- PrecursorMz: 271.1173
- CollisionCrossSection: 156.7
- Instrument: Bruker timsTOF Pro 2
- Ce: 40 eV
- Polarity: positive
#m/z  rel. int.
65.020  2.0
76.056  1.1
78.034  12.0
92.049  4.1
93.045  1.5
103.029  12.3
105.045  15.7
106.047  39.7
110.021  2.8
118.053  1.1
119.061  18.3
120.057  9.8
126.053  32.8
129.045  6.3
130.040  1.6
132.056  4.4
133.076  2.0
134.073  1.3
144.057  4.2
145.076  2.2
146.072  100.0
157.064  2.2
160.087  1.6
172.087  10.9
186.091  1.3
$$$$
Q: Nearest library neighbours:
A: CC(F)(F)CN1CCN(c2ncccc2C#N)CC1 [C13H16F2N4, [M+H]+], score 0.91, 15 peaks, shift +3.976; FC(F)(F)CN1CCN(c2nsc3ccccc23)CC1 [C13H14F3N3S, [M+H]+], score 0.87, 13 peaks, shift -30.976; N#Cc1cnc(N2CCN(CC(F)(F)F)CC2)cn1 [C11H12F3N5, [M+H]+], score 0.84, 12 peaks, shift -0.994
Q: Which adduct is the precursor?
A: [M+H]+
Q: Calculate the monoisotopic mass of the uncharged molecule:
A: 270.1092
Q: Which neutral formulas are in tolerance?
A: C7H19FN6S2 (+1.3 ppm), C12H13F3N4 (+2.9 ppm), C14H19FO2S (+3.9 ppm); 23 CHNOPSFCl formulas within 10 ppm
Q: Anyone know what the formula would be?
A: C12H13F3N4
Q: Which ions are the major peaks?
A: 146.072 C8H8N3+, 126.053 C4H7F3N+, 119.061 C7H7N2+, 106.047 C4H6F2N+, 105.045 C6H5N2+
Q: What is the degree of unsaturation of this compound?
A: 7
Q: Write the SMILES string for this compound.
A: N#Cc1cccnc1N1CCN(CC(F)(F)F)CC1
